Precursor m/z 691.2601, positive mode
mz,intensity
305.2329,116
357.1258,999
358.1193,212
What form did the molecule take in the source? [2M+Na]+
MONOISOTOPIC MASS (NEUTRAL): 334.1351
Q: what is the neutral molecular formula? C17H22N2O3S
MS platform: Bruker timsTOF Pro 2
Collision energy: stepped 20/40/60 eV
CCS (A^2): 245.8
